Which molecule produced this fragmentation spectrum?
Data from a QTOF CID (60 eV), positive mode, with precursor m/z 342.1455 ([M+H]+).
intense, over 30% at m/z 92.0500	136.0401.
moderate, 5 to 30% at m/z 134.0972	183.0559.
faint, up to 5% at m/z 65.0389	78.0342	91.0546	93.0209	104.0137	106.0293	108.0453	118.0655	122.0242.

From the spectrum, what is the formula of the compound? C18H19N3O4
What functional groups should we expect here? ester; amide; methoxy; benzene ring; pyridine
Identify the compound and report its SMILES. COC(=O)c1cccc(C(=O)NC(C(=O)N(C)C)c2ccccc2)n1
Structure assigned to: methyl 6-{[(dimethylcarbamoyl)(phenyl)methyl]carbamoyl}pyridine-2-carboxylate
